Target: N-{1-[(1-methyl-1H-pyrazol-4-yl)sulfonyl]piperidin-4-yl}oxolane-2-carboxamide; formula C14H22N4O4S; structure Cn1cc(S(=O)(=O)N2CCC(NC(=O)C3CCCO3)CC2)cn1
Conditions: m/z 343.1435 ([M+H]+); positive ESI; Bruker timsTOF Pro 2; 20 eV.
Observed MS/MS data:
strong (>30%): 343.144 245.107 228.081 174.034
medium (5-30%): 315.149 261.092 163.054 145.007 71.050
